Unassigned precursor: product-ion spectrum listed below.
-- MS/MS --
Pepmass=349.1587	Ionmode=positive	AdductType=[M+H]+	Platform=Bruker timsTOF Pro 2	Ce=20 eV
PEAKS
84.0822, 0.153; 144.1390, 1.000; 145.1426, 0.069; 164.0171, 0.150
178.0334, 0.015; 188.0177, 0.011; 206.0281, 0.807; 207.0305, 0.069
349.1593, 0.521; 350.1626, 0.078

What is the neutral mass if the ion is [M+H]+? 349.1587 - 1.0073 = 348.1514 Da.
Mass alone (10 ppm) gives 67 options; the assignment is C18H24N2O3S, error +1.9 ppm, RDBE 8.
Major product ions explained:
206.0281 C10H8NO2S+, loss of C8H17NO
164.0171 C8H6NOS+, loss of C10H19NO2
144.1390 C8H18NO+, loss of C10H7NO2S
84.0822 C5H10N+, loss of C13H15NO3S; tetrahydropyridinium (piperidine type)
Fragment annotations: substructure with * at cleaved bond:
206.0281 *C(=O)CC1Sc2ccccc2NC1=O
164.0171 *C1Sc2ccccc2NC1=O
144.1390 *N1CCCC(OCCC)C1
84.0822 *C1CCCN(*)C1
In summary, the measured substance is CCCOC1CCCN(C(=O)CC2Sc3ccccc3NC2=O)C1, of composition C18H24N2O3S.
